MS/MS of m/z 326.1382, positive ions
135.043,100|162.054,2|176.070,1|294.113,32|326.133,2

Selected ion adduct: [M+H]+. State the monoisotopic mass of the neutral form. 325.1314. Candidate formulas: C11H23N3O6S (+0.5 ppm), C19H19NO4 (-1.5 ppm), C11H21ClFN5O3 (-2.4 ppm), C12H21F6NS (+3.2 ppm); 23 CHNOPSFCl formulas within 5 ppm. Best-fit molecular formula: C19H19NO4. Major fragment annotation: 294.113 C18H16NO3+, 135.043 C8H7O2+. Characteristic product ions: 135.043 = methylenedioxybenzyl or methoxybenzoyl. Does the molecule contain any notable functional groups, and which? amide, methoxy, benzene ring, furan. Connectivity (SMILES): COc1cccc(C(=O)NCC(OC)c2cc3ccccc3o2)c1. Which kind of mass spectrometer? Orbitrap ID-X. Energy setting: NCE 20%.
